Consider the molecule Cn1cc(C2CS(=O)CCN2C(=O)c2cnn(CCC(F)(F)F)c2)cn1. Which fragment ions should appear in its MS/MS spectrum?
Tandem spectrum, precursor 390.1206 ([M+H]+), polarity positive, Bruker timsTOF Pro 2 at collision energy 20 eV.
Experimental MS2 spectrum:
{"productMz": [390.121,234.086,282.052,191.043,220.069,284.047,109.076],
 "rel_int": [100.0,88.3,81.2,41.4,11.1,7.0,5.9]}
